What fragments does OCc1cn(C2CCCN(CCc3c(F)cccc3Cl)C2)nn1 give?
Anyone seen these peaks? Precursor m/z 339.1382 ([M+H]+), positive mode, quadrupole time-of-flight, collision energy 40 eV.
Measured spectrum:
**≤ 5 %** 84.082 [C5H10N+] 97.089 [C6H11N+] 186.049 [C9H10ClFN+] 212.065 [C11H12ClFN+]
**5–30 %** 101.039 102.047 121.046 [C8H6F+] 137.016
**> 30 %** 157.022 [C8H7ClF+] 240.096 [C13H16ClFN+]
Ion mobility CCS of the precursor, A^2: 173.5
